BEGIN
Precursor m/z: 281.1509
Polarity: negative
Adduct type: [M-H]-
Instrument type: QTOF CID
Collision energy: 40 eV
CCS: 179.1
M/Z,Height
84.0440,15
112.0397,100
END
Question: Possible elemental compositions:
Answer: C14H22N2O4 (+0.8 ppm), C15H18N6 (-4.0 ppm), C13H25F2O2P (+7.6 ppm), C12H19FN6O (-8.0 ppm), C14H22F4O (-8.9 ppm); 17 CHNOPSFCl formulas within 10 ppm
Question: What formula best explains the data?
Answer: C14H22N2O4
Question: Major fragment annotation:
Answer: 112.0397 C5H6NO2-, 84.0440 C4H6NO-
Question: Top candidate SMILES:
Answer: O=C(O)CCN(C)C(=O)C1CC(=O)N(C2CCCC2)C1
